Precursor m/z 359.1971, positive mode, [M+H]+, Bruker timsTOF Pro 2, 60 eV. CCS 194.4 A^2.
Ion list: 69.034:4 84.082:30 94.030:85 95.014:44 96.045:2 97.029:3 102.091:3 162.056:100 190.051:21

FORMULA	C20H26N2O4
GROUPS	amide; piperidine; furan
NAME	1-[4-(cyclopentyloxy)piperidin-1-yl]-2-[2-(furan-2-yl)-5-methyl-1,3-oxazol-4-yl]ethan-1-one
SMILES	C1CN(C(=O)Cc2nc(-c3ccco3)oc2C)CCC1OC1CCCC1
